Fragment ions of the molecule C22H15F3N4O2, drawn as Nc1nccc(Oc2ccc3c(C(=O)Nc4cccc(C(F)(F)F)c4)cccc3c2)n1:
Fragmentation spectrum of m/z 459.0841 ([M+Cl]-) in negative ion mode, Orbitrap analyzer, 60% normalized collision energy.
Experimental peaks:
110.0353 ... 100 <C4H4N3O->
92.0248 ... 79 <C4H2N3->
330.0731 ... 56
143.0496 ... 40 <C10H7O->
186.0164 ... 20
44.9977 ... 16
236.0817 ... 12
93.0089 ... 6 <C4HN2O->
160.0372 ... 5 <C7H5F3N->
65.0140 ... 5 <C3HN2->
166.0099 ... 5
